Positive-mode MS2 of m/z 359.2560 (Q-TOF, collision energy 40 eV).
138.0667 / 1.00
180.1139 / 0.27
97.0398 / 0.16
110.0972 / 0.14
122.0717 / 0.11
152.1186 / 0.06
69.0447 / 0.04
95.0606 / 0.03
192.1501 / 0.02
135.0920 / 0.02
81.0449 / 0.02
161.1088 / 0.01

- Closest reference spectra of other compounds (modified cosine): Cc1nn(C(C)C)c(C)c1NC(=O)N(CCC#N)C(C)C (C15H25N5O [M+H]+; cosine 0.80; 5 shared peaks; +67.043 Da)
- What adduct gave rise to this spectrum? [M+H]+
- Formula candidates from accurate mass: C21H33F3O (+1.0 ppm), C19H30N6O (+1.7 ppm), C24H32F2 (+4.2 ppm), C13H32F2N6O3 (-4.7 ppm), C20H35FO4 (-9.0 ppm); 19 CHNOPSFCl formulas within 10 ppm
- Give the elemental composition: C19H30N6O
- Major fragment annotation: 180.1139 C9H14N3O+, 138.0667 C6H8N3O+, 97.0398 C4H5N2O+
- Precursor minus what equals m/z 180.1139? C10H17N3
- Propose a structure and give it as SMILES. CC(C)Oc1nccnc1N(C)CC1CCCN(C)C1c1cncn1C
